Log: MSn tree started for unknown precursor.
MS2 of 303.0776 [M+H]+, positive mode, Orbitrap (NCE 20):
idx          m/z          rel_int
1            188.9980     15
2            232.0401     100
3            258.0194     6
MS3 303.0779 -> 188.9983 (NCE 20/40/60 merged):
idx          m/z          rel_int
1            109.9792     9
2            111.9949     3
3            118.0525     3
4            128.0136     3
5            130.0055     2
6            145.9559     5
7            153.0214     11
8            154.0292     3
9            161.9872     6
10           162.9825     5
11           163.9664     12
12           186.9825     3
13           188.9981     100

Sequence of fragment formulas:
C12H17Cl2N4O+ -(C5H10N2O)-> C7H7Cl2N2+
{"formula": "C12H16Cl2N4O", "smiles": "C(C)NC(=O)N1CCN(c2ncc(Cl)cc2Cl)CC1"}
